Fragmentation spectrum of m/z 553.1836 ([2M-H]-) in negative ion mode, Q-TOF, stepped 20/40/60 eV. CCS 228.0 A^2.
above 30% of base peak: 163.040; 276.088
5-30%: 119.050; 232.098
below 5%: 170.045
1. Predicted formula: C14H15NO5
2. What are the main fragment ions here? 276.088 C14H14NO5-, 232.098 C13H14NO3-, 170.045 C7H8NO4-, 119.050 C8H7O-
3. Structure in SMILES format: O=C(O)C1COCCN1C(=O)C1Cc2ccccc2O1
